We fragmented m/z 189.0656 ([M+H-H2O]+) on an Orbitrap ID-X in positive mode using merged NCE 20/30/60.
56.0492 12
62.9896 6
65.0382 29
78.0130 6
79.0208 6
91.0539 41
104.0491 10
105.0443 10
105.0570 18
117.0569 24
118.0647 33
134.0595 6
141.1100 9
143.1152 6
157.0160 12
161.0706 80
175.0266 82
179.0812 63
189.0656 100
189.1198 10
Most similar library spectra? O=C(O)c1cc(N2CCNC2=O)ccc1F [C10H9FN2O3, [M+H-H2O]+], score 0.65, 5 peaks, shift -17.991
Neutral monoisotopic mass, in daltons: 206.0691
Determine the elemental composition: C10H10N2O3
Product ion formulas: 161.0706 C9H9N2O+, 118.0647 C8H8N+, 117.0569 C8H7N+
Which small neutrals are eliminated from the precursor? CO (carbon monoxide) to 161.0706
Index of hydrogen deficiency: 7
Functional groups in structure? carboxylic acid; urea; benzene ring
Inferred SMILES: O=C(O)c1cccc(N2CCNC2=O)c1
Compound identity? 3-(2-oxoimidazolidin-1-yl)benzoic acid
